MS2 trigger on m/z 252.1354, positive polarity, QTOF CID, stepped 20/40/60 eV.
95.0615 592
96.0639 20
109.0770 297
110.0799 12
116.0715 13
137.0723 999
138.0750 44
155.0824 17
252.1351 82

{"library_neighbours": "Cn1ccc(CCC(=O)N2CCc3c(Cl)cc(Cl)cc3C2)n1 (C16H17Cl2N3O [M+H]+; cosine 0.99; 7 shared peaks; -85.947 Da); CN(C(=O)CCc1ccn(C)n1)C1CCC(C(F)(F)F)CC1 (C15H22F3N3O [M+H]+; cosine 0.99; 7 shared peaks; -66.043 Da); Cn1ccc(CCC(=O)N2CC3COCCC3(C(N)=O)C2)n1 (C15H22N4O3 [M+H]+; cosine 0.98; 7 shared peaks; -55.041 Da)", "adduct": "[M+H]+", "formula": "C12H17N3O3", "fragments": "137.0723 C7H9N2O+; 109.0770 C6H9N2+; 95.0615 C5H7N2+", "smiles": "Cn1ccc(CCC(=O)N2CCCC2C(=O)O)n1"}
